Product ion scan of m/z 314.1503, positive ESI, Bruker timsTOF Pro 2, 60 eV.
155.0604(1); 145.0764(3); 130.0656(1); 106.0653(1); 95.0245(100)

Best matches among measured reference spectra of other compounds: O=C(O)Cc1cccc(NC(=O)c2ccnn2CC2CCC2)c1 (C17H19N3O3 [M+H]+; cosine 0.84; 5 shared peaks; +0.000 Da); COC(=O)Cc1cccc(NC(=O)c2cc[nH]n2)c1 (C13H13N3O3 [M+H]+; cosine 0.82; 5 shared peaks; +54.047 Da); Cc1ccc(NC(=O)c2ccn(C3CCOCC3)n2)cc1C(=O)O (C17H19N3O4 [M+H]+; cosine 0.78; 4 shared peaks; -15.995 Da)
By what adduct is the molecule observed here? [M+H]+
Formula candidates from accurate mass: C17H19N3O3 (+1.2 ppm), C17H22ClF2N (+6.8 ppm), C17H19F4N (-7.5 ppm); 35 CHNOPSFCl formulas within 10 ppm
What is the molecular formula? C17H19N3O3
Determine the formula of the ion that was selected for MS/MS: C17H20N3O3+
Rings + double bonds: 10
Which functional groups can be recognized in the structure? carboxylic acid; amide; benzene ring; pyrazole
Canonical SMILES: O=C(O)Cc1cccc(NC(=O)c2ccn(C3CCCC3)n2)c1
